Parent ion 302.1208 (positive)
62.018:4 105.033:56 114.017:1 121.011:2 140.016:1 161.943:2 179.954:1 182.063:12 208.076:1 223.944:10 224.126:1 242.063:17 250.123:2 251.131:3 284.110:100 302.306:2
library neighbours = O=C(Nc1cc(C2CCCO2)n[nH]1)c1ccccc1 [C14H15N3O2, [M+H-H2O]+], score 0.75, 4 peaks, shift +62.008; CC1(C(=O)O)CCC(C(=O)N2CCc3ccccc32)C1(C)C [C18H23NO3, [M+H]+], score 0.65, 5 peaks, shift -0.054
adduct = [M+H]+
formula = C17H19NO2S
diagnostic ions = 105.033 = benzoyl
groups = ketone, alcohol, benzene ring, pyridine
smiles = CC(C)n1cccc(C(O)CC(=O)c2ccccc2)c1=S
instrument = Orbitrap ID-X
collision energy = 20% (normalized)
